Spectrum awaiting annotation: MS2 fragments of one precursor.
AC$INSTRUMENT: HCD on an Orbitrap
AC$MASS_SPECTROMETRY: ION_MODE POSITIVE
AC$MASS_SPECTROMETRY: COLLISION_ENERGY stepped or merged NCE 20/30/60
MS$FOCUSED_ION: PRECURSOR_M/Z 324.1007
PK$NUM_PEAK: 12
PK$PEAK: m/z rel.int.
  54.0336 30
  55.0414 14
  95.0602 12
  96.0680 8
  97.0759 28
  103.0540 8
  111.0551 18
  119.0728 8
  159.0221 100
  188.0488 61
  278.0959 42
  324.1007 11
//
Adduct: [M+H]+
Neutral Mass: 323.0940
Formula: C14H17N3O4S
Rdbe: 8
Smiles: Cc1cnn(C)c1S(=O)(=O)NCC(C(=O)O)c1ccccc1
